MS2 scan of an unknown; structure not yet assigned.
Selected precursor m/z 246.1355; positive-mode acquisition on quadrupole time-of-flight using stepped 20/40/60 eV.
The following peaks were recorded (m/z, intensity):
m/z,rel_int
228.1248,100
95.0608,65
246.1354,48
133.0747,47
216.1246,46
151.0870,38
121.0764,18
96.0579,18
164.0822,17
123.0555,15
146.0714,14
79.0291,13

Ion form [M+H]+; neutral M computed as 246.1355 - 1.0073 = 245.1282.
10 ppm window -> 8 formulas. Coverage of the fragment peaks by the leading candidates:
C12H15N5O +2.3 ppm, 88%
C9H16FN5O2 -2.4 ppm, 80%
C10H20N3O2P -4.4 ppm, 43%
The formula C12H15N5O best accounts for the observed fragments, at +2.3 ppm and RDBE 8.
Which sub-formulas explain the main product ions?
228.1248 C12H14N5+, loss of water (H2O)
216.1246 C11H14N5+, loss of formaldehyde (CH2O)
151.0870 C8H11N2O+, loss of C4H5N3
133.0747 C8H9N2+, loss of C4H7N3O
95.0608 C5H7N2+, loss of C7H9N3O
This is N-[(2R,3S)-2-(1-methyl-1H-pyrazol-4-yl)oxolan-3-yl]pyrazin-2-amine (C12H15N5O): Cn1cc(C2OCCC2Nc2cnccn2)cn1
